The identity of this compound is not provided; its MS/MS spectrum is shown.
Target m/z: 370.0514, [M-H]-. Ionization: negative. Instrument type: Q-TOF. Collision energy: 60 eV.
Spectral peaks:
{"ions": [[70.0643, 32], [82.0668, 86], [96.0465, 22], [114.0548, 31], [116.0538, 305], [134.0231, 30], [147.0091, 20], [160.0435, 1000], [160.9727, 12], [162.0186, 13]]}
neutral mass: 371.0594
fragments: 160.0435 C6H10NO2S-, 116.0538 C5H10NS-, 114.0548 C5H8NO2-, 82.0668 C5H8N-, 70.0643 C4H8N-
formula: C16H18ClNO5S
smiles: C1CSCCC1(NC(=O)Cc1cc(Cl)c2c(c1)OCCO2)C(=O)O
name: 4-[2-(8-chloro-2,3-dihydro-1,4-benzodioxin-6-yl)acetamido]thiane-4-carboxylic acid
